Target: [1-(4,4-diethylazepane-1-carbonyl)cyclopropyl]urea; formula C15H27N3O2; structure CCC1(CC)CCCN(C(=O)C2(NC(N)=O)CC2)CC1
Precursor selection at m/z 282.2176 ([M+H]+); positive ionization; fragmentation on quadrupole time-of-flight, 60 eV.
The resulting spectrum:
mz,intensity,formula
156.176,100,C10H22N+
154.162,3,
99.055,53,C4H7N2O+
98.096,2,C6H12N+
97.101,8,C7H13+
95.086,2,C7H11+
85.101,2,C6H13+
84.045,12,C4H6NO+
83.086,11,C6H11+
82.029,12,C4H4NO+
80.049,3,C5H6N+
69.070,5,C5H9+
Collision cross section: 168.5
